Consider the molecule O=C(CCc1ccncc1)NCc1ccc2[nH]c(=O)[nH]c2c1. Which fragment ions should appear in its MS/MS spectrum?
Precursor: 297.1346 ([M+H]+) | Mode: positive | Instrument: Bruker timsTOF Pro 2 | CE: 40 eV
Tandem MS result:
[147.056, 100.0] C8H7N2O+
[106.066, 75.8] C7H8N+
[151.087, 8.5] C8H11N2O+
Ion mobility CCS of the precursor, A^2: 164.5
